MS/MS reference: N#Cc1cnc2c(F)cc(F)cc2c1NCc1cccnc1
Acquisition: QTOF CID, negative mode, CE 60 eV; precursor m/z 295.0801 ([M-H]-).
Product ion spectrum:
strong (>30%): 182.0170 90.0104 169.0214
medium (5-30%): 202.0220 156.0133 163.0177 149.0140
weak (<5%): 184.0295 144.0259
